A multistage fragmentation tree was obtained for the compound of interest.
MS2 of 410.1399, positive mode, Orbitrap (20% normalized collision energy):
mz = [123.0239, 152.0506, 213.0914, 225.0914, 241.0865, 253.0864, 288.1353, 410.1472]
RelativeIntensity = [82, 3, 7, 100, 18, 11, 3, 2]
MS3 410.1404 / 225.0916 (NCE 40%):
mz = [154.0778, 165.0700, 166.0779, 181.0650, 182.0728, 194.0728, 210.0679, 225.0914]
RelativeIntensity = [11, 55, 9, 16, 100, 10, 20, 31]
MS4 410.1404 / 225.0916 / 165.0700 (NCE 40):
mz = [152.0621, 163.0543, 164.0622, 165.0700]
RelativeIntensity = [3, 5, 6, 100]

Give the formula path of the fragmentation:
C23H21FNO5+, minus C8H8FNO3 gives C15H13O2+, minus C2H4O2 gives C13H9+
adduct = [M+H]+
formula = C23H20FNO5
class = Naphthalenes
smiles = c1c(OCC2(C(=O)O)CN(C(=O)c3ccc(F)cc3)C2)ccc2cc(OC)ccc12
